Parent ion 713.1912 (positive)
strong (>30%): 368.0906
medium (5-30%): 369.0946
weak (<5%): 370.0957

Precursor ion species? [2M+Na]+
What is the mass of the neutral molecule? 345.1013
Assigned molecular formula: C18H16FNO5
Key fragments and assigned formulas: 368.0906 C18H16FNNaO5+
Which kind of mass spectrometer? Bruker timsTOF Pro 2
Collision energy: 20 eV
Collision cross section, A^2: 254.0
